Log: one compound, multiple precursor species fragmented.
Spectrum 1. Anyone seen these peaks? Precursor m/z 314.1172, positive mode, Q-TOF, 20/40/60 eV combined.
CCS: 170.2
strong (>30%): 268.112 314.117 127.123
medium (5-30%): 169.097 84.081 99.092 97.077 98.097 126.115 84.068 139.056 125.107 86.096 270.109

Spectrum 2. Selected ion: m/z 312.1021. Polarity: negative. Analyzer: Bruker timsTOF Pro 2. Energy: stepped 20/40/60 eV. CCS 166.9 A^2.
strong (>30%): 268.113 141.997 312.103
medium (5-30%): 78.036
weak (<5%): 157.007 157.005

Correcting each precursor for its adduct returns 313.1099 from 314.1172 as [M+H]+; 313.1094 from 312.1021 as [M-H]-.
Q: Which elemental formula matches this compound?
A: C13H19N3O4S
Q: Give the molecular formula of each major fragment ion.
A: from the [M-H]- precursor, 268.113 C12H18N3O2S-; 157.007 C5H5N2O2S-; 141.997 C5H4NO2S-; 78.036 C5H4N-
Q: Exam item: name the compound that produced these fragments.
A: 2-[4-(pyridine-3-sulfonyl)piperazin-1-yl]butanoic acid
Q: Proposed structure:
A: CCC(C(=O)O)N1CCN(S(=O)(=O)c2cccnc2)CC1
